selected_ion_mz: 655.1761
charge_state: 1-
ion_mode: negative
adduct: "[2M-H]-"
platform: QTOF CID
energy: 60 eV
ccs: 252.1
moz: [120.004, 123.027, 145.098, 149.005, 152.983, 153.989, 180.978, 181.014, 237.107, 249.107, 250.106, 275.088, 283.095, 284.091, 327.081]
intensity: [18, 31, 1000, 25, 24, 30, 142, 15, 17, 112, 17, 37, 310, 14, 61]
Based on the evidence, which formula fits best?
C14H20N2O3S2
Assigned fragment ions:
283.095 C13H19N2OS2-, 249.107 C13H17N2OS-, 145.098 C6H13N2O2-
Proposed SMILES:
CN(C)CCN(CC(=O)O)C(=O)C1SCCc2sccc21
